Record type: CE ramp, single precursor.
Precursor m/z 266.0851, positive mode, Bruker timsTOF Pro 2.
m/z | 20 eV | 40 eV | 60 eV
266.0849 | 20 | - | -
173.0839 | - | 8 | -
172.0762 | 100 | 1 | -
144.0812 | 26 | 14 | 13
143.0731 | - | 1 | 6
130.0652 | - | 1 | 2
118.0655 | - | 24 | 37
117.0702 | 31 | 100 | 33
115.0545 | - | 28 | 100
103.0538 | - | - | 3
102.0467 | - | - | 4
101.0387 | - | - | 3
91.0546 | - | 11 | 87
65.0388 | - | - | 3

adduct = [M+H]+
fragments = 172.0762 C11H10NO+; 144.0812 C10H10N+; 118.0655 C8H8N+; 91.0546 C7H7+
formula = C13H15NO3S
smiles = CCS(=O)(=O)Cc1coc(-c2ccc(C)cc2)n1
